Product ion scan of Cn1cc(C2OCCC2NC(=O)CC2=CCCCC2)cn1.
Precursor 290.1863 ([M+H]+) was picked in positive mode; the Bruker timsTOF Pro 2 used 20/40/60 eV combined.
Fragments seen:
BIG PEAKS [30-100%]	168.1139
MID-SIZE PEAKS [5-30%]	67.0547; 86.0605; 95.0609; 95.0860; 109.0767; 121.0751; 123.0890; 133.0765; 138.1030; 150.1033; 208.1341; 290.1873
SMALL PEAKS [0-5%]	80.0499; 83.0611; 92.0506; 93.0701; 94.0656; 97.0761
